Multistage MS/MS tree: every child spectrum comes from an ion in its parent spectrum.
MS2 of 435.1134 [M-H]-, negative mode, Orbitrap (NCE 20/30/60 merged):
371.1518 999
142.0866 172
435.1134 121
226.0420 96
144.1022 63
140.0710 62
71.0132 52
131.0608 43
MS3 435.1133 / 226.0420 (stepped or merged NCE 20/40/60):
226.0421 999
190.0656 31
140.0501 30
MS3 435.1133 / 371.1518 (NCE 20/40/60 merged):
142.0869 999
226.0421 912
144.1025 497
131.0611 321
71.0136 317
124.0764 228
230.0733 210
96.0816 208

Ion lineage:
C21H24ClN2O4S-, minus C7H15NO4S gives C14H9ClN-
C21H24ClN2O4S-, minus O2S gives C21H24ClN2O2-
Formula: C21H25ClN2O4S
Smiles: c1(Cl)ccc2c(c1)S(=O)(=O)N(C)c1ccccc1C2NCCCCCCC(=O)O
Name: Tianeptine
